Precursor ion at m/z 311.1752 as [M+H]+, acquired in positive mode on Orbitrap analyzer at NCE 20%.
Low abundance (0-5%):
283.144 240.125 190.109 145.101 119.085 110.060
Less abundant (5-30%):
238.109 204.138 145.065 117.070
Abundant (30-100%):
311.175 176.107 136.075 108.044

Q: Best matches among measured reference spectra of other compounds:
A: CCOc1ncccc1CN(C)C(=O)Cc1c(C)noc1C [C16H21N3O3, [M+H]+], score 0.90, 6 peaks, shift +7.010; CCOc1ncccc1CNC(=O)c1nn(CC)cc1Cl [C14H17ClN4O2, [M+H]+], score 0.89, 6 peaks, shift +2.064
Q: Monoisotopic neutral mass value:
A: 310.1681
Q: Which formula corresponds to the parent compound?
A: C19H22N2O2
Q: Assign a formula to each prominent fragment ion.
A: 176.107 C11H14NO+, 136.075 C8H10NO+, 108.044 C6H6NO+
Q: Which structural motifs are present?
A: amide, benzene ring, pyridine
Q: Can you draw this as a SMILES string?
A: CCOc1ncccc1CN(C)C(=O)C1(c2ccccc2)CC1
Q: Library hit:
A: N-[(2-ETHOXYPYRIDIN-3-YL)METHYL]-N-METHYL-1-PHENYLCYCLOPROPANE-1-CARBOXAMIDE
